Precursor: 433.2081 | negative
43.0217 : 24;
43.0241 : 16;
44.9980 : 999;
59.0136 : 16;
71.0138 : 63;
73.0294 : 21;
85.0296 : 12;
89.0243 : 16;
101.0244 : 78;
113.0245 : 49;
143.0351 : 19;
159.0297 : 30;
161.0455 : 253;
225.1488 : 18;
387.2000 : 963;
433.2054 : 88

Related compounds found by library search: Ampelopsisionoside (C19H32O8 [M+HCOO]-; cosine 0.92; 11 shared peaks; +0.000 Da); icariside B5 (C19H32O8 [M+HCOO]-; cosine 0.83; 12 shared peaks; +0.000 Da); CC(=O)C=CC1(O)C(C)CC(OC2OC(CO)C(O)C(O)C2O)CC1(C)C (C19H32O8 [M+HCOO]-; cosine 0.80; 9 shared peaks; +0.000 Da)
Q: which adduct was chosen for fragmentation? [M+HCOO]-
So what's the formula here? C19H32O8
Fragmentation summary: 161.0455 C6H9O5-, 113.0245 C5H5O3-, 101.0244 C4H5O3-, 71.0138 C3H3O2-, 44.9980 CHO2-
Which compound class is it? Prenol lipids / Terpene glycosides
What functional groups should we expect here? ketone, alcohol, glycoside
Give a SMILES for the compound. CC(=O)CCC1=C(C)C(OC2OC(CO)C(O)C(O)C2O)C(O)CC1(C)C
Instrument: Orbitrap ID-X
Collision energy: NCE 20
